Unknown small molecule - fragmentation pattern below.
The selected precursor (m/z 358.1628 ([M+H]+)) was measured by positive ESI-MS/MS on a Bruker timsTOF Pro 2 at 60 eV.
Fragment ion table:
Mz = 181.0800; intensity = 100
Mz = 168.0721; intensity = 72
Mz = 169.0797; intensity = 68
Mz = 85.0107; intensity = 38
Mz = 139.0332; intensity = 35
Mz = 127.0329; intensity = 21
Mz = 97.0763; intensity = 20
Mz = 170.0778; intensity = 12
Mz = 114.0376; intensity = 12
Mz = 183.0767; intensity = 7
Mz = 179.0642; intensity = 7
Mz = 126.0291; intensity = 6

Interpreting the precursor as [M+H]+ gives M = 358.1628 - 1.0073, i.e. 357.1555 Da.
Accurate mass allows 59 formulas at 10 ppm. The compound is C16H27N3O2S2 (+3.0 ppm, 5 rings plus double bonds).
Main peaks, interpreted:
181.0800 C9H13N2S+, loss of C7H15NO2S
169.0797 C8H13N2S+, loss of C8H15NO2S
168.0721 C8H12N2S+, loss of C8H16NO2S
139.0332 C6H7N2S+, loss of C10H21NO2S
85.0107 C4H5S+, loss of C12H23N3O2S
Compound: C1CCCCC1CS(=O)(=O)NCCc1csc(N2CCCC2)n1; Formula: C16H27N3O2S2
